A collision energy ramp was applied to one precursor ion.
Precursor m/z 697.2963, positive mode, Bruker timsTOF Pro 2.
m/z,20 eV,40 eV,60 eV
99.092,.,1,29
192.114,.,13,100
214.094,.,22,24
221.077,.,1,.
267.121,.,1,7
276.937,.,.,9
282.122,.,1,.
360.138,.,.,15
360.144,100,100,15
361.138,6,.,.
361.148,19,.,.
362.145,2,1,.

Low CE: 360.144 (C18H19N5NaO2+) most intense. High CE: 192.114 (C10H14N3O+) most intense.
1. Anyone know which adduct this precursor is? [2M+Na]+
2. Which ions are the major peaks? 360.144 C18H19N5NaO2+; 192.114 C10H14N3O+; 99.092 C5H11N2+
3. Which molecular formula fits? C18H19N5O2
4. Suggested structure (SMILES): O=C(c1ccc[nH]1)N1CCN(Cc2nc(-c3ccccc3)no2)CC1
